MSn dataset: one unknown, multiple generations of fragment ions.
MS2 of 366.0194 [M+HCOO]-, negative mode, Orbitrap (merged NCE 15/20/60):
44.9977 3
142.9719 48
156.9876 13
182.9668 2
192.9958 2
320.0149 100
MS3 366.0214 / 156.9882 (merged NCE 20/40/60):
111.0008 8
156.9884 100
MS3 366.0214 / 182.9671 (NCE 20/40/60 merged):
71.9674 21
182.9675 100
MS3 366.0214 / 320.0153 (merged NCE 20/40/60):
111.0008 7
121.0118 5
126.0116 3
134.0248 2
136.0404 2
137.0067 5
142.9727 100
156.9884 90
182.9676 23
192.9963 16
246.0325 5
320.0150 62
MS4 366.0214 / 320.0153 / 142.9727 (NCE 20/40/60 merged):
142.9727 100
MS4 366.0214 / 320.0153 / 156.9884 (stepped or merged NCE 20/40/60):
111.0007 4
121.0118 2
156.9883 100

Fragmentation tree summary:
C16H13ClNO5S-, minus C9H7NO5 gives C7H6ClS-
C16H13ClNO5S-, minus C8H9NO4 gives C8H4ClOS-
C16H13ClNO5S-, minus CH2O2 gives C15H11ClNO3S-, minus C9H7NO3 gives C6H4ClS-
C16H13ClNO5S-, minus CH2O2 gives C15H11ClNO3S-, minus C8H5NO3 gives C7H6ClS-
formula	C15H12ClNO3S
smiles	O=C(CSc1ccc(Cl)cc1)Nc1ccc2c(c1)OCO2
name	N-(1,3-benzodioxol-5-yl)-2-[(4-chlorophenyl)sulfanyl]acetamide
